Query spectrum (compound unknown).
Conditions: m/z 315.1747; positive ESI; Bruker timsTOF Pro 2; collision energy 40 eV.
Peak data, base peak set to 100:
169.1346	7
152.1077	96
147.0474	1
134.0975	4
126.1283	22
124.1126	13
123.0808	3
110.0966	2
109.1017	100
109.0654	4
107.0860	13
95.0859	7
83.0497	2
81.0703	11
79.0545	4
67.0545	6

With [M+H]+ as the ion type, we get M = 315.1747 - 1.0073 = 314.1674.
Accurate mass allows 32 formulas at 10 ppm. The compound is C15H26N2O3S (+3.2 ppm, 4 rings plus double bonds).
Interpreting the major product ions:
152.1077 C9H14NO+, loss of C6H13NO2S
126.1283 C8H16N+, loss of C7H11NO3S
124.1126 C8H14N+, loss of C7H13NO3S
109.1017 C8H13+, loss of C7H14N2O3S
107.0860 C8H11+, loss of C7H16N2O3S
We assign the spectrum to N-{[1-(methanesulfonylmethyl)cyclopropyl]methyl}-2-azaspiro[4.4]nonane-2-carboxamide, formula C15H26N2O3S, SMILES CS(=O)(=O)CC1(CNC(=O)N2CCC3(CCCC3)C2)CC1.
